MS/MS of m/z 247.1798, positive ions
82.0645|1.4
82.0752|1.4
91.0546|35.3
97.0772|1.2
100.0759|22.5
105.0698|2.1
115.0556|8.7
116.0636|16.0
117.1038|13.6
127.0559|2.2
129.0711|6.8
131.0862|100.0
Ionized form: [M+H]+
State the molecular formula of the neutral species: C15H22N2O
Write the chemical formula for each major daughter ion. 131.0862 C10H11+; 100.0759 C5H10NO+; 91.0546 C7H7+
Fragment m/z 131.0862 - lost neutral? C5H12N2O
Putative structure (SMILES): Cc1ccc2c(c1)C(NCC(C)(C)C(N)=O)CC2
Which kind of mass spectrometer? Bruker timsTOF Pro 2
Which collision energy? stepped 20/40/60 eV
CCS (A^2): 160.4
